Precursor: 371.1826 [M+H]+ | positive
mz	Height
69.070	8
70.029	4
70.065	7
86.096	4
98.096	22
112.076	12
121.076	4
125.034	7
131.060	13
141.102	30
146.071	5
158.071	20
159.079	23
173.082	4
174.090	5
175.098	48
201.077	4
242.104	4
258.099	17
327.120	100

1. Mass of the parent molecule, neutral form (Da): 370.1753
2. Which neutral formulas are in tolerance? C18H22N6O3 (0.0 ppm), C15H26ClF3N4O (+1.6 ppm), C12H23N10O2P (+2.7 ppm), C17H26F4O4 (-3.8 ppm); 37 CHNOPSFCl formulas within 5 ppm
3. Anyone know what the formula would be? C18H22N6O3
4. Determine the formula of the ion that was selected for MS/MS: C18H23N6O3+
5. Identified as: 2-(4,4-diethyl-2,5-dioxoimidazolidin-1-yl)-N-{[2-(1H-imidazol-1-yl)pyridin-4-yl]methyl}acetamide
6. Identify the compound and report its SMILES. CCC1(CC)NC(=O)N(CC(=O)NCc2ccnc(-n3ccnc3)c2)C1=O
7. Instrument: Orbitrap ID-X
8. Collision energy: 60% (normalized)
